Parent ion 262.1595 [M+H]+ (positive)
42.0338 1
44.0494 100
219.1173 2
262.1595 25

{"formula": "C19H19N", "fragments": "44.0494 C2H6N+", "class": "Benzenoids / Dibenzocycloheptenes", "name": "Setiptiline", "smiles": "CN1CCC2=C(C1)c1ccccc1Cc1ccccc12", "instrument": "Orbitrap ID-X", "collision_energy": "stepped or merged NCE 20/30/60"}
